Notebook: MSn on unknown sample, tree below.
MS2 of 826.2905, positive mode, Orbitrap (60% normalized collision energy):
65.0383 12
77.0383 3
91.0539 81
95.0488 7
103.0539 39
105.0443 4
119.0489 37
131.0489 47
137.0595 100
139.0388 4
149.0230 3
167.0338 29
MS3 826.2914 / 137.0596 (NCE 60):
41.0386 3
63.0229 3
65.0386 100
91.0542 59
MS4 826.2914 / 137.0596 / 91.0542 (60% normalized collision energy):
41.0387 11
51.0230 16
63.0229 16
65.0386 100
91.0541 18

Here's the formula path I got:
C41H48NO17+, minus C33H39NO15 gives C8H9O2+, minus CH2O2 gives C7H7+
1. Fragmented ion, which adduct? [M+NH4]+
2. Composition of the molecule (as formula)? C41H44O17
3. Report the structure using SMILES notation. OCC1OC(OC2OC=C(C(=O)OCCc3ccc(O)c(O)c3)C(CC(=O)OCCc3ccc(O)c(O)c3)C2=CCOC(=O)C=Cc2ccccc2)C(O)C(O)C1O
